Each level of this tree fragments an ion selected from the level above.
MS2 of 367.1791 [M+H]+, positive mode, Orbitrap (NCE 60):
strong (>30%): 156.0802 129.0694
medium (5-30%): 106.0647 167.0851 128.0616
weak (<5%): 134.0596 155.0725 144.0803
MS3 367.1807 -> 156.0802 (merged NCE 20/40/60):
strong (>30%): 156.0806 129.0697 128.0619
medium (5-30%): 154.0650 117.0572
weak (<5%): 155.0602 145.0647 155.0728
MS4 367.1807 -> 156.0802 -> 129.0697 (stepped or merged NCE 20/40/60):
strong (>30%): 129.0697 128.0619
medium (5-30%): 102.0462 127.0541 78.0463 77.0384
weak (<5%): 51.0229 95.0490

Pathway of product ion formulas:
C25H23N2O+ -(C14H13NO)-> C11H10N+ -(CHN)-> C10H9+
{"formula": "C25H22N2O", "smiles": "O=C(C(c1ccccc1)c1ccccc1)N1CCc2[nH]c3ccccc3c2C1"}
